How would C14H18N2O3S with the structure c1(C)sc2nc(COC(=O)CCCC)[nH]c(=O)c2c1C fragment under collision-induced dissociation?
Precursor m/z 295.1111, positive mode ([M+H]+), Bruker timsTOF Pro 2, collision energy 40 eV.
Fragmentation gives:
<mz>138.038 151.033 166.033 193.044</mz>
<intensity>3 8 100 51</intensity>
<ann>"" "C7H7N2S+" "" "C9H9N2OS+"</ann>
